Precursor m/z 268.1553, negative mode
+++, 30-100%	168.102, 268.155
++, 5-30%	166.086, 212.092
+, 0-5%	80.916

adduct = [M-H]-
candidate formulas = C12H25F2NOS (+0.3 ppm), C14H23NO4 (-0.5 ppm), C11H24FNO5 (-4.7 ppm); 7 CHNOPSFCl formulas within 5 ppm
formula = C14H23NO4
fragments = 212.092 C10H14NO4-; 168.102 C9H14NO2-; 166.086 C9H12NO2-
smiles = CC(C)(C)OC(=O)N1CCC2(CC1)CC(C(=O)O)C2
instrument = Orbitrap ID-X
collision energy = NCE 20/45/60 merged
